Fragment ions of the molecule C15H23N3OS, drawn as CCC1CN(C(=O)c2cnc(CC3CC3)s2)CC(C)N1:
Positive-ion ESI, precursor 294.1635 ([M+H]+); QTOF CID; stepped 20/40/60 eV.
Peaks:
94.066 25 C6H8N+
127.124 4 C7H15N2+
138.038 74 C7H8NS+
166.033 100 C8H8NOS+
223.091 26 C11H15N2OS+
237.107 18 C12H17N2OS+
277.138 15 C15H21N2OS+
294.164 88 C15H24N3OS+
